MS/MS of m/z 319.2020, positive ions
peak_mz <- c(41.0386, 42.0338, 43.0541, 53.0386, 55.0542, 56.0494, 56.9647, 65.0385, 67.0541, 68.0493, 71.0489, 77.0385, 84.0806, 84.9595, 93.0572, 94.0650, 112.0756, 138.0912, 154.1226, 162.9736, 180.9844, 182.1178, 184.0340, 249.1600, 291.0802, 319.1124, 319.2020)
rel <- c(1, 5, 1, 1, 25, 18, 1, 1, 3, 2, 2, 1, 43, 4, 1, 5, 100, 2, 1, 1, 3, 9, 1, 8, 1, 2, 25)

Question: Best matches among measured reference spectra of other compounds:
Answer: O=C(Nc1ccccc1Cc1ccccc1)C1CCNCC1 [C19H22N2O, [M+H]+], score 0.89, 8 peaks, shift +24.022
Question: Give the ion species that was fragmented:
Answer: [M+H]+
Question: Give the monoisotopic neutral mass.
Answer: 318.1943
Question: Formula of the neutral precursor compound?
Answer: C18H26N2O3
Question: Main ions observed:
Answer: 182.1178 C10H16NO2+; 112.0756 C6H10NO+; 84.0806 C5H10N+; 56.0494 C3H6N+; 55.0542 C4H7+
Question: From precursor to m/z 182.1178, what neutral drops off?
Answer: C8H11NO
Question: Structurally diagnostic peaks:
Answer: 84.0806 = tetrahydropyridinium (piperidine type)
Question: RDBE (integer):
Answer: 7
Question: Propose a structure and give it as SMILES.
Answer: CCCC(=O)N1CCC(C(=O)Nc2ccc(OCC)cc2)CC1
Question: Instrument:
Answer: Orbitrap ID-X, MSn scans merged into one pseudo-MS2
Question: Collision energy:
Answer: merged NCE 20/30/40/60
